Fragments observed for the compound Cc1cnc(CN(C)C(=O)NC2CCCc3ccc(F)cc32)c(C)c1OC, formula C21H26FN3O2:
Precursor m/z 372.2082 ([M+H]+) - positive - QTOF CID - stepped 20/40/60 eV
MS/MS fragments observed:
{77.039 / 4, 91.055 / 2, 93.070 / 8, 109.045 / 3, 120.081 / 25, 149.076 / 5, 150.092 / 44, 181.134 / 100, 207.113 / 3}
Collision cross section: 193.1
